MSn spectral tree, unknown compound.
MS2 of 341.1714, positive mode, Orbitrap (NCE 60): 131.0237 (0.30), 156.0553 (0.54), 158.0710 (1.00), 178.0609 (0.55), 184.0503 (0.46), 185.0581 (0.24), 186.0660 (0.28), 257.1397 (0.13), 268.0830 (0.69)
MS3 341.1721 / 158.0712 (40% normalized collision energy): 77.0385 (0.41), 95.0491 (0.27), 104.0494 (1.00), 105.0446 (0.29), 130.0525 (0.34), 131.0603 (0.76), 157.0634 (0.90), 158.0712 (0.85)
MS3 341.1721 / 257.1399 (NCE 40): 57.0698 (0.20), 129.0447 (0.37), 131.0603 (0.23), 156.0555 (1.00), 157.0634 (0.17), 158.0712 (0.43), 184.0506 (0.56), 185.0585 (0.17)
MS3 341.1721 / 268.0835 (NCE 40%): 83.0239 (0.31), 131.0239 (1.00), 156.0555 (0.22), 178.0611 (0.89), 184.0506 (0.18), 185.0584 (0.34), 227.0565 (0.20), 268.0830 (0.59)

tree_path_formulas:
C17H21N6O2+, minus C8H13N3O2 gives C9H8N3+
C17H21N6O2+, minus C3H4N2O gives C14H17N4O+
C17H21N6O2+, minus C4H11N gives C13H10N5O2+
Adduct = [M+H]+
Formula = C17H20N6O2
Smiles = CCCCNC(=O)c1cnn(-c2cc(-c3nc(C)no3)ccn2)c1C
Name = N-BUTYL-5-METHYL-1-[4-(3-METHYL-1,2,4-OXADIAZOL-5-YL)PYRIDIN-2-YL]-1H-PYRAZOLE-4-CARBOXAMIDE
